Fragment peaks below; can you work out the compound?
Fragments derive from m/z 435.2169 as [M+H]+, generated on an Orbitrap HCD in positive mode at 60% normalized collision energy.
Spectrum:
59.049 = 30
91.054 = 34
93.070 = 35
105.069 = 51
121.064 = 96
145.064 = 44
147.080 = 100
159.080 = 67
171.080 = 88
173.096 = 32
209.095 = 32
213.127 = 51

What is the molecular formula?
C24H31FO6
Structure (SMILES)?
C12(F)C(O)CC3(C)C(CC4OC(C)(C)OC43C(=O)CO)C1CCC1=CC(=O)C=CC12C
So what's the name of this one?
Triamcinolone acetonide
